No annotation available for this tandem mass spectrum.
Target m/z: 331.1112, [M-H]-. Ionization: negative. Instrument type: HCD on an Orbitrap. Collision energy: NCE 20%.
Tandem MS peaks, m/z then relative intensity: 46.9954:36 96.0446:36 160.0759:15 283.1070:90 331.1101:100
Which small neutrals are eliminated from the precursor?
CH4S (methanethiol) to 283.1070
Molecular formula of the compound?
C17H20N2O3S
Give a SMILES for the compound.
CSCCC(NC(=O)c1ccccc1)C(=O)NCc1ccco1
Common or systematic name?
N-[1-{[(2-furylmethyl)amino]carbonyl}-3-(methylsulfanyl)propyl]benzamide
